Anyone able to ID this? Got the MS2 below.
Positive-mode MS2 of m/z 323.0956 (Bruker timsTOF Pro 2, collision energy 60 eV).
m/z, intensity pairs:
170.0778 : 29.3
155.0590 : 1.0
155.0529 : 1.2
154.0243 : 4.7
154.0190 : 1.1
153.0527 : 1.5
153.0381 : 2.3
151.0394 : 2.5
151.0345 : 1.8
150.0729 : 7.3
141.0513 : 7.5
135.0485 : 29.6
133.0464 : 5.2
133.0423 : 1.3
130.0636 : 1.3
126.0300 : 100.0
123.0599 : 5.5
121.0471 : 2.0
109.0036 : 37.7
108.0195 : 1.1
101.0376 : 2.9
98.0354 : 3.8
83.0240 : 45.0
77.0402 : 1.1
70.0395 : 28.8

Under [M+H]+, neutral M equals 323.0956 - 1.0073 = 322.0883 Da.
formula_candidates=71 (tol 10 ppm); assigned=C14H12F2N4O3; error=+1.8 ppm; rdbe=10
With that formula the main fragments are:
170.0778 C9H10F2N+, loss of C5H3N3O3
141.0513 C8H7F2+, loss of C6H6N4O3
126.0300 C4H4N3O2+, loss of C10H9F2NO
109.0036 C4HN2O2+, loss of C10H12F2N2O
83.0240 C3H3N2O+, loss of C11H10F2N2O2
Annotated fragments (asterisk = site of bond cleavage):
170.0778 *N1CCc2c(F)ccc(F)c2C1
126.0300 *c1[nH]c(=O)[nH]c(=O)c1N
109.0036 *c1[nH]c(=O)[nH]c(=O)c1*
Assigned: 5-amino-6-(5,8-difluoro-1,2,3,4-tetrahydroisoquinoline-2-carbonyl)-1,2,3,4-tetrahydropyrimidine-2,4-dione / C14H12F2N4O3 / Nc1c(C(=O)N2CCc3c(F)ccc(F)c3C2)[nH]c(=O)[nH]c1=O
